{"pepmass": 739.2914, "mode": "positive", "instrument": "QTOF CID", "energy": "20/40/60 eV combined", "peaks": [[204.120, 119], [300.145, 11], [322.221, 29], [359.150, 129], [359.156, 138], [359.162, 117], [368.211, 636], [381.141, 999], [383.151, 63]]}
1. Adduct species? [2M+Na]+
2. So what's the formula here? C17H21F3N2O3
3. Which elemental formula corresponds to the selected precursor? C34H42F6N4NaO6+
4. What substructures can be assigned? amide; alcohol; benzene ring; piperidine; trifluoromethyl
5. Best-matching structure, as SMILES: CC(=O)N1CCCC(O)(C(=O)NCCc2ccccc2C(F)(F)F)C1
